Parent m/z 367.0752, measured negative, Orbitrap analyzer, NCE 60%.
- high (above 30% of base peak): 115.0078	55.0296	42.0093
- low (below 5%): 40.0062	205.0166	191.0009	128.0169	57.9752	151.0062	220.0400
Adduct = [M-H]-
Neutral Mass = 368.0822
Formula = C14H17ClN6O2S
Fragments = 205.0166 C10H6ClN2O-; 115.0078 C2H3N4S-
Smiles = Cn1nnnc1SCC(=O)Nc1cc(Cl)ccc1N1CCOCC1
Name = N-[5-chloro-2-(morpholin-4-yl)phenyl]-2-[(1-methyl-1H-tetrazol-5-yl)sulfanyl]acetamide
